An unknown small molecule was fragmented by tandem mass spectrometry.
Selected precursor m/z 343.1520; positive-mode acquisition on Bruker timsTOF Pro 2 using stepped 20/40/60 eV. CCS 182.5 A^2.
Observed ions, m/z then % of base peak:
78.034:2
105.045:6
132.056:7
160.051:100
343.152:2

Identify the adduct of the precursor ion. [M+H]+. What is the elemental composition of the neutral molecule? C16H18N6O3. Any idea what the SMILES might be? Cc1ccn2ncc(C(=O)N3CC(C)OC(c4nc(C)no4)C3)c2n1. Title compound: (2R,6R)-2-methyl-6-(3-methyl-1,2,4-oxadiazol-5-yl)-4-{5-methylpyrazolo[1,5-a]pyrimidine-3-carbonyl}morpholine.
